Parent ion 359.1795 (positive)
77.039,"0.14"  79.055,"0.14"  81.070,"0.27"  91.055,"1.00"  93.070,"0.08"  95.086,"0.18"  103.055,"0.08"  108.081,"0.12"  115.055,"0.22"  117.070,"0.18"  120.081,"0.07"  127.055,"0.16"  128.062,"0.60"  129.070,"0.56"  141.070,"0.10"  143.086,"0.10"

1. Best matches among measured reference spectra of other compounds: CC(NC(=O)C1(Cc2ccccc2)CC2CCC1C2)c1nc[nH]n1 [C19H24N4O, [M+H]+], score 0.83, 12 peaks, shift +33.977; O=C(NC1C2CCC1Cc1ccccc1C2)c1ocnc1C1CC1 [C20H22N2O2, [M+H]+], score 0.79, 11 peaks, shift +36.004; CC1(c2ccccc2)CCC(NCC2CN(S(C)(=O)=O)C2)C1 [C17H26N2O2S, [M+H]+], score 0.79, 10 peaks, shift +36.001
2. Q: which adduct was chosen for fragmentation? [M+H]+
3. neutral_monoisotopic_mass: 358.1715
4. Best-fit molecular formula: C20H26N2O2S
5. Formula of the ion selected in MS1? C20H27N2O2S+
6. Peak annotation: 129.070 C10H9+; 128.062 C10H8+; 127.055 C10H7+; 117.070 C9H9+; 115.055 C9H7+; 95.086 C7H11+; 91.055 C7H7+; 81.070 C6H9+
7. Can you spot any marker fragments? 91.055 = benzyl/tropylium; 77.039 = phenyl
8. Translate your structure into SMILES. N#CC1(CS(=O)(=O)N2CC(c3ccccc3)C3(CCC3)C2)CCCC1
9. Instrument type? Bruker timsTOF Pro 2
10. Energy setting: 60 eV
11. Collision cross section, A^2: 186.9
